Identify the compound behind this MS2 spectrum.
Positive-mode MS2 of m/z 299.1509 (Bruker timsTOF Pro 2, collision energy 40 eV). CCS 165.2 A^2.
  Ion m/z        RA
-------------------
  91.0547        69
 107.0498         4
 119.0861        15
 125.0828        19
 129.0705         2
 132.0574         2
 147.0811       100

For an [M+H]+ ion, the uncharged species has mass 299.1509 - 1.0073 = 298.1436 Da.
Mass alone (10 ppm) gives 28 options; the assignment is C16H18N4O2, error +2.2 ppm, RDBE 10.
Assigned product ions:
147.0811 C10H11O+, loss of C6H8N4O
125.0828 C5H9N4+, loss of C11H10O2
119.0861 C9H11+, loss of C7H8N4O2
107.0498 C7H7O+, loss of C9H12N4O
91.0547 C7H7+, loss of C9H12N4O2
Identified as C1(C)(C(=O)Nc2nncn2C2CC2)CCOc2ccccc21 (molecular formula C16H18N4O2).
